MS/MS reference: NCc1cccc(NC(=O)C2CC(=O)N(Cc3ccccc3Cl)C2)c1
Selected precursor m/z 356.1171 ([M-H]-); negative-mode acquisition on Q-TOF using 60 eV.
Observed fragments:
92.050=9 = C6H6N-; 105.058=22 = C7H7N-; 118.029=11 = C7H4NO-; 121.077=100 = C7H9N2-; 159.068=2; 173.071=6 = C10H9N2O-; 175.089=38; 187.088=2 = C11H11N2O-
